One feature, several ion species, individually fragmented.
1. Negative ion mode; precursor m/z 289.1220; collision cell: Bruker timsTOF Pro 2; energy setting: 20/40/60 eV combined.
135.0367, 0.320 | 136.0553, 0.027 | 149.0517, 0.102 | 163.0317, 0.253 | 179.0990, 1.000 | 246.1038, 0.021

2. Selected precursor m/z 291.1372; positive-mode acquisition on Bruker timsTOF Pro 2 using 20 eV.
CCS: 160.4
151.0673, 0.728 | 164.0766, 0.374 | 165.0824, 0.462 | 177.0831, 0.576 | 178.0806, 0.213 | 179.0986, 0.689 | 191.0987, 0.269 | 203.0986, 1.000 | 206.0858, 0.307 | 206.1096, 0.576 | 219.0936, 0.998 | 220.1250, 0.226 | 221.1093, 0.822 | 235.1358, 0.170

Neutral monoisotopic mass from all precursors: 290.1293 from 289.1220 as [M-H]-, 290.1299 from 291.1372 as [M+H]+.
{"formula": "C13H15FN6O", "fragments": "from the [M+H]+ precursor, 221.1093 C12H14FN2O+; 219.0936 C12H12FN2O+; 203.0986 C12H12FN2+; 179.0986 C10H12FN2+; 151.0673 C8H8FN2+", "smiles": "n1ncn(CC(=O)N2CCCN(C)c3cc(F)ccc32)n1", "name": "1-(7-fluoro-5-methyl-2,3,4,5-tetrahydro-1H-1,5-benzodiazepin-1-yl)-2-(1H-1,2,3,4-tetrazol-1-yl)ethan-1-one"}
